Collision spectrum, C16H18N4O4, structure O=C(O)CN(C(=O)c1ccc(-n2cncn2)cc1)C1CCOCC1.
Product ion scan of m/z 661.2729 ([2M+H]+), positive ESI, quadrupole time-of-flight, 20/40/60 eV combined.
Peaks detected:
114.0907 3 C6H12NO+
172.0510 33 C9H6N3O+
190.0613 4
287.1505 3 C15H19N4O2+
331.1400 100 C16H19N4O4+
